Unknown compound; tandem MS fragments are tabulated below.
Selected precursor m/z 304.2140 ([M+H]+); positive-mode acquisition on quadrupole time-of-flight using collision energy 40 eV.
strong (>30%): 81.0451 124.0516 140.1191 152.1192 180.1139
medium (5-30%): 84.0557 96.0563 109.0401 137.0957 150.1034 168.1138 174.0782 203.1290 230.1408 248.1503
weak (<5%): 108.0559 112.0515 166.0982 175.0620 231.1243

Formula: C16H25N5O
Name: N-(1,3-di-tert-butyl-1H-pyrazol-5-yl)-2-(1H-pyrazol-1-yl)acetamide
Smiles: CC(C)(C)c1cc(NC(=O)Cn2cccn2)n(C(C)(C)C)n1
